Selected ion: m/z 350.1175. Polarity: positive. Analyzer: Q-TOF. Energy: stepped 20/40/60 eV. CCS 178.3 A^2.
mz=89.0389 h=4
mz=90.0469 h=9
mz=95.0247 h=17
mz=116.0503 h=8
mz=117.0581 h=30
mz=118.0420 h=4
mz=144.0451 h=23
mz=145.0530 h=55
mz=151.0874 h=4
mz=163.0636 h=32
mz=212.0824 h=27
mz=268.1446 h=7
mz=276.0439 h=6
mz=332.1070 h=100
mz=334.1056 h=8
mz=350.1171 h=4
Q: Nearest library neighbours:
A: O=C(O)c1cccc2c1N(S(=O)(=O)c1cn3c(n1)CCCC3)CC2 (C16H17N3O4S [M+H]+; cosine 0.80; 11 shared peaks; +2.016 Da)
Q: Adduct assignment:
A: [M+H]+
Q: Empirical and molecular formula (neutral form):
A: C16H19N3O4S
Q: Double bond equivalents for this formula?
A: 9
Q: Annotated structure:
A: CC(C)Cn1cnc(S(=O)(=O)N2CCc3cccc(C(=O)O)c32)c1
Q: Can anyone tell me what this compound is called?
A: 1-{[1-(2-methylpropyl)-1H-imidazol-4-yl]sulfonyl}-2,3-dihydro-1H-indole-7-carboxylic acid
